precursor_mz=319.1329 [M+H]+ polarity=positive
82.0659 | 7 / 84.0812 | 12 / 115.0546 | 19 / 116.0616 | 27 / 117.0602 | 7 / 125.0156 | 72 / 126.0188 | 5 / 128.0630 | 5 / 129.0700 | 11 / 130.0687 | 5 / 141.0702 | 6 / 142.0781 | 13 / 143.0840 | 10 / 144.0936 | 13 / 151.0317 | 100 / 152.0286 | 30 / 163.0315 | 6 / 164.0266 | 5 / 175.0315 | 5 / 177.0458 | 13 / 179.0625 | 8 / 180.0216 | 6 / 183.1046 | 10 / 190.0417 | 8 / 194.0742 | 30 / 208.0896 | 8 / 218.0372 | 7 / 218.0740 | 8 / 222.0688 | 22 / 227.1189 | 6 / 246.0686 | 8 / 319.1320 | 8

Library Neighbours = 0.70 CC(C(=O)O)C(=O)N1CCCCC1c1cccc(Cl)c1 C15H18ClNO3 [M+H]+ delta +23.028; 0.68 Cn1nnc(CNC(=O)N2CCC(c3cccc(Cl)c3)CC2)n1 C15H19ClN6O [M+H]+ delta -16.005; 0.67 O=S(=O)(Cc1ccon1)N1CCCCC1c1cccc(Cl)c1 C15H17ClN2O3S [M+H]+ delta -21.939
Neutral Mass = 318.1247
Formula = C16H19ClN4O
Fragments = 222.0688 C12H13ClNO+, 194.0742 C11H13ClN+, 151.0317 C9H8Cl+, 125.0156 C7H6Cl+, 116.0616 C9H8+
Diagnostic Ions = 125.0156 = chlorobenzyl; 84.0812 = tetrahydropyridinium (piperidine type)
Groups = amide, benzene ring, piperidine, aryl chloride
Smiles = CCn1nncc1C(=O)N1CCCCC1c1cccc(Cl)c1
Instrument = Bruker timsTOF Pro 2
Collision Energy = 40 eV
Ccs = 173.6
